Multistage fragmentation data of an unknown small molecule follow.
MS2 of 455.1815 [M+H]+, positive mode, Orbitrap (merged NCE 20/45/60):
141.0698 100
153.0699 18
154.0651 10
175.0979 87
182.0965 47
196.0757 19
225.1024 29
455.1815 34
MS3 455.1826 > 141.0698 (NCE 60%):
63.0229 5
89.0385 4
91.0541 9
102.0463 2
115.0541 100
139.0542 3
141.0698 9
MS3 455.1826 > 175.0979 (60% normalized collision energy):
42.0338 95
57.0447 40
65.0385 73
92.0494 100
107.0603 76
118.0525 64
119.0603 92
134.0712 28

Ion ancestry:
C25H23N6O3+ -(C14H14N6O3)-> C11H9+
C25H23N6O3+ -(C16H12N2O3)-> C9H11N4+
Give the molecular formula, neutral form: C25H22N6O3
What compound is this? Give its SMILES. Cc1nc(-c2ccc(NC(=O)CN3C(=O)NC(C)(c4ccc5ccccc5c4)C3=O)cc2)n[nH]1
